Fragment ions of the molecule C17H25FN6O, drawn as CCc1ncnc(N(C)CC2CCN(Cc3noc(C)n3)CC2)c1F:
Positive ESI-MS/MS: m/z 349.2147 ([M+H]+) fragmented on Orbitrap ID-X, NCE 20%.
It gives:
# MEDIUM (5 to 30%)
349.215 [C17H26FN6O+], 265.182 [C14H22FN4+], 110.096 [C7H12N+]
# LARGE (over 30%)
194.128 [C10H16N3O+]
